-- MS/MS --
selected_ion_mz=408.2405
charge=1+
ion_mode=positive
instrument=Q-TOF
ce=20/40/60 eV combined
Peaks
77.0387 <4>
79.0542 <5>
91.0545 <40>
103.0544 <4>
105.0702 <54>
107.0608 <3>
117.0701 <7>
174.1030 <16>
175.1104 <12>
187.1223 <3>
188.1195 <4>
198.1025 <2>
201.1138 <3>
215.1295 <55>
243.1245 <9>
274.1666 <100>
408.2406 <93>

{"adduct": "[M+H]+", "neutral_mass": "407.2321", "diagnostic_ions": "91.0545 = benzyl/tropylium, 77.0387 = phenyl", "formula": "C23H29N5O2", "rdbe": "12", "smiles": "Cc1cc(C)nc(-n2nc(C)c(CC(=O)N(C)C(CCO)c3ccccc3)c2C)n1"}
